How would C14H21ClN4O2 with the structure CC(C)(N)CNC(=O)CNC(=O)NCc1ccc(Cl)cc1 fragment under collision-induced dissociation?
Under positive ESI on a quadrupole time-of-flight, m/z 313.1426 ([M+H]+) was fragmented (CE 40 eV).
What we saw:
strong (>30%): 129.1025 [C6H13N2O+] 125.0154 [C7H6Cl+] 72.0814 [C4H10N+]
medium (5-30%): 155.0819 [C7H11N2O2+] 154.0979 [C7H12N3O+] 128.1186 [C6H14N3+] 101.0350 [C3H5N2O2+]
weak (<5%): 146.1293 [C6H16N3O+] 100.0759 [C5H10NO+] 98.0604 [C5H8NO+] 84.0809 [C5H10N+]
